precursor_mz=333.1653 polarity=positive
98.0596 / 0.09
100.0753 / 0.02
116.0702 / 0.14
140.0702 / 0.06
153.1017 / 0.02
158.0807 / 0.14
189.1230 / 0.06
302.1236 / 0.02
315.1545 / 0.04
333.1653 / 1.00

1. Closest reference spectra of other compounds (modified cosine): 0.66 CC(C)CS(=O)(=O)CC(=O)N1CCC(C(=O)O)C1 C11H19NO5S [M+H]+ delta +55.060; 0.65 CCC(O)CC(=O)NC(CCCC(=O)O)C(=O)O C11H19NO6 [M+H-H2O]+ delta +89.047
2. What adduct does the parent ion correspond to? [M+H]+
3. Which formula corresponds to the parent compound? C14H24N2O7
4. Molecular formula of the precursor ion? C14H25N2O7+
5. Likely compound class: Dioxanes / 1,4-dioxanes
6. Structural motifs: ketone, alcohol, secondary amine
7. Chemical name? Spectinomycin
8. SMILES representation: C12(O)OC3C(NC)C(O)C(NC)C(O)C3OC1OC(C)CC2=O
9. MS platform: Orbitrap ID-X
10. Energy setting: 20% (normalized)
